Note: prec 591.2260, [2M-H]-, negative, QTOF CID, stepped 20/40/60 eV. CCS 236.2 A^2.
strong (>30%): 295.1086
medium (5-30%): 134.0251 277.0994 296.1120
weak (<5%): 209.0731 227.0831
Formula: C17H16N2O3
Inferred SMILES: O=C(Nc1ccccc1O)c1cccc(NC(=O)C2CC2)c1
